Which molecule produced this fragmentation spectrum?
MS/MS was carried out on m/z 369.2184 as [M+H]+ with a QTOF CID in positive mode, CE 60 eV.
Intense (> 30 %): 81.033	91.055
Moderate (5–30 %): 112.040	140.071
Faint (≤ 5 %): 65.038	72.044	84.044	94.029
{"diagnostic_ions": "91.055 = benzyl/tropylium", "formula": "C22H28N2O3", "smiles": "CCC(Cc1ccccc1)N(CC)C(=O)C1CC(=O)N(Cc2ccco2)C1"}
